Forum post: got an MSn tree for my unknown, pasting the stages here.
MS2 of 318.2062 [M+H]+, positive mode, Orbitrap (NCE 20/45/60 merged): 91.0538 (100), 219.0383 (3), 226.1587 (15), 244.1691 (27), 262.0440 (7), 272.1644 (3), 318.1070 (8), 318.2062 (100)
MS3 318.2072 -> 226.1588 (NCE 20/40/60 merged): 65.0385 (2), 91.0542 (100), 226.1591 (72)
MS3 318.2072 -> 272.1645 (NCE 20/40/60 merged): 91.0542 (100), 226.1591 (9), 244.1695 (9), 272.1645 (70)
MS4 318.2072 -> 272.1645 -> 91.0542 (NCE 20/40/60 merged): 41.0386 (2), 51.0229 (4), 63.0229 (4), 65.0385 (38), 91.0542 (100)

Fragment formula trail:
C19H28NO3+ -(C3H8O3)-> C16H20N+
C19H28NO3+ -(C2H6O)-> C17H22NO2+ -(C10H15NO2)-> C7H7+
FORMULA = C19H27NO3
SMILES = C(C)OC(=O)C12CCC(O)CC1CCN(Cc1ccccc1)C2
